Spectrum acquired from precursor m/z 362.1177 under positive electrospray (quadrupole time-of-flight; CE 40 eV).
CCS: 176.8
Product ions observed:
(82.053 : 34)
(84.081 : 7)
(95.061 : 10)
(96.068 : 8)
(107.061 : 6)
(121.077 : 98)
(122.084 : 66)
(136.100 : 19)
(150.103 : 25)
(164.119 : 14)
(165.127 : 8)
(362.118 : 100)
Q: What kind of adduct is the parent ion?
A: [M+H]+
Q: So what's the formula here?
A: C17H19N3O4S
Q: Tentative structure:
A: CN(CC1CCc2nccn2C1)S(=O)(=O)c1ccc2c(c1)C(=O)OC2
